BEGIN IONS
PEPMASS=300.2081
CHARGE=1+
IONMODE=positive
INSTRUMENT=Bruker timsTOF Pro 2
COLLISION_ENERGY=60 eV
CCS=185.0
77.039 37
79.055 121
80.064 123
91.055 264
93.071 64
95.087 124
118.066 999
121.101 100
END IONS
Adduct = [M+H-H2O]+
Candidate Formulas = C15H28FN3O3 (-0.3 ppm), C18H27N3O2 (+3.3 ppm), C8H25F2N9O2 (+4.6 ppm), C13H27F4N3O (+7.4 ppm), C15H28F5N (-8.8 ppm); 13 CHNOPSFCl formulas within 10 ppm
Formula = C18H27N3O2
Precursor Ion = C18H26N3O+
Fragments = 118.066 C8H8N+, 95.087 C7H11+, 93.071 C7H9+, 91.055 C7H7+, 79.055 C6H7+
Diagnostic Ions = 77.039 = phenyl
Smiles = CC(=O)Nc1ccc(C)cc1NCC(=O)NC1CCCCC1C
Name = 2-[(2-acetamido-5-methylphenyl)amino]-N-(2-methylcyclohexyl)acetamide
